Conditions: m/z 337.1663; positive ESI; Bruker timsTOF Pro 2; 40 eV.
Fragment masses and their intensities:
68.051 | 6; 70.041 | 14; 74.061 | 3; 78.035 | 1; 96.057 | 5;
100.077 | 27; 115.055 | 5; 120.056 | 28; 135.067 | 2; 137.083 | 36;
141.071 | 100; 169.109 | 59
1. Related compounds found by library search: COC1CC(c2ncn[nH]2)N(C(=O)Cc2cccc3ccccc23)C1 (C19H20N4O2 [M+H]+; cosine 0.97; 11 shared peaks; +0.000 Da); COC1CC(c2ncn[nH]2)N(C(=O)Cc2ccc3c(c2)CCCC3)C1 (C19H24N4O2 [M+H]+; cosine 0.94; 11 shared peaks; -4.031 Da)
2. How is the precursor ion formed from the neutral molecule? [M+H]+
3. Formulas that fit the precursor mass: C19H20N4O2 (+1.2 ppm), C12H25N4O5P (+8.2 ppm), C13H24F4O5 (+9.0 ppm), C14H18F2N8 (-9.6 ppm), C17H30Cl2O2 (-9.7 ppm); 45 CHNOPSFCl formulas within 10 ppm
4. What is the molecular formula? C19H20N4O2
5. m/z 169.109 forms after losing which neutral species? C12H8O
6. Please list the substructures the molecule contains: amide, methoxy, benzene ring, pyrrolidine
7. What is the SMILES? COC1CC(c2ncn[nH]2)N(C(=O)Cc2ccc3ccccc3c2)C1
